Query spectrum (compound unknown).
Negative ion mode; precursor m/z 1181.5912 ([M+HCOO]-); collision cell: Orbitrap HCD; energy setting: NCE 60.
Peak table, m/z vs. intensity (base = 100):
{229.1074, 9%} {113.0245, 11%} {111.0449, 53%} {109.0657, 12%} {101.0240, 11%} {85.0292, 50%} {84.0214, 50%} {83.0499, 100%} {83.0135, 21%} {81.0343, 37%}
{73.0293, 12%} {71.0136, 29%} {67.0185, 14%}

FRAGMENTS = 85.0292 C4H5O2-, 84.0214 C4H4O2-, 83.0499 C5H7O-, 83.0135 C4H3O2-, 71.0136 C3H3O2-
DIAGNOSTIC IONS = 113.0245 = hexuronic-acid or hexose ring fragment
FORMULA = C55H92O24
RDBE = 10
SMILES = COC1CC(OC2CCC3(C)C(=CCC4(O)C3C(O)C(O)C3(C)C(C(C)O)CCC43O)C2)OC(C)C1OC1CC(OC)C(OC2CC(OC)C(OC3OC(C)C(OC4OC(CO)C(O)C(O)C4O)C(OC)C3O)C(C)O2)C(C)O1
